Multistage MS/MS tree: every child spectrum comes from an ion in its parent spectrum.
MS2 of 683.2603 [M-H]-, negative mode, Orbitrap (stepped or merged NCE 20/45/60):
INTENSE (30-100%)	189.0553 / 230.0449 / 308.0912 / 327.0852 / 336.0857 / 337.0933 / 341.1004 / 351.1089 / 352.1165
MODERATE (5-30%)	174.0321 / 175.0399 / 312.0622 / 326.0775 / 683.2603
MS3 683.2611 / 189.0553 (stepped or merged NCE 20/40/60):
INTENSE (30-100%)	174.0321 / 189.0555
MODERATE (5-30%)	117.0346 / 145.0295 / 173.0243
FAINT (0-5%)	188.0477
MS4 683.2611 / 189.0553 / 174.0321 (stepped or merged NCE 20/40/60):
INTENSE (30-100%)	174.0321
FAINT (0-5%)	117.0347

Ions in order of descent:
C38H39N2O10-, minus C27H30N2O7 gives C11H9O3-, minus CH3 gives C10H6O3-
1. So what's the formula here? C38H40N2O10
2. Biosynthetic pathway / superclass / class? Shikimates and Phenylpropanoids; Lignans; Arylnaphthalene and aryltetralin lignans
3. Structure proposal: COc1cc(C2c3c(cc(OC)c(O)c3OC)C=C(C(=O)NCCc3ccc(O)cc3)C2C(=O)NCCc2ccc(O)cc2)cc(OC)c1O
4. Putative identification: C38H40N2O10
5. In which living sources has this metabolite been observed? Monascus pilosus, Litsea hypophaea
